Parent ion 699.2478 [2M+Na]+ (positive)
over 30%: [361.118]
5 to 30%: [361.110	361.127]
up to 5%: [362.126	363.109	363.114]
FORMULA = C16H22N2O4S
INSTRUMENT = Bruker timsTOF Pro 2
COLLISION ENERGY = 20 eV
CCS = 248.2
